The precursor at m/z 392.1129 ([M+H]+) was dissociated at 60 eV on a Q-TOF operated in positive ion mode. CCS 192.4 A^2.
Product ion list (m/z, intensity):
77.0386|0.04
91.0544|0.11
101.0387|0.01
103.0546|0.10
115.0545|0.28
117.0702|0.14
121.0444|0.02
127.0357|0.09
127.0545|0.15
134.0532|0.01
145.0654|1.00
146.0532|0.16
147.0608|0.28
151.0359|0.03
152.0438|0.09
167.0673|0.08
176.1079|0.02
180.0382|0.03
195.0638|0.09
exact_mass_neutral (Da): 391.1054. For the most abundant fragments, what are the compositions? 152.0438 C9H6F2+; 147.0608 C10H8F+; 146.0532 C10H7F+; 127.0545 C10H7+; 117.0702 C9H9+; 115.0545 C9H7+; 103.0546 C8H7+; 91.0544 C7H7+. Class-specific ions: 91.0544 = benzyl/tropylium; 77.0386 = phenyl. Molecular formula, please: C20H19F2NO3S. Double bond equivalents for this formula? 11. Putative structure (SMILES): c1ccc2c(c1)C(N(C)C(=O)c1ccc(C3(C)CC3(F)F)cc1)CS2(=O)=O.
